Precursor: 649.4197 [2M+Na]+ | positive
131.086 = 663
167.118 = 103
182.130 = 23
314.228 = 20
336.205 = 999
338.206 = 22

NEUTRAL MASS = 313.2154
FORMULA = C19H27N3O
PRECURSOR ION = C38H54N6NaO2+
SMILES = C1CC1c1ccc(CNC(=O)N2CCC3(CCN(C)C3)C2)cc1
INSTRUMENT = Bruker timsTOF Pro 2
COLLISION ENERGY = 60 eV
CCS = 259.6
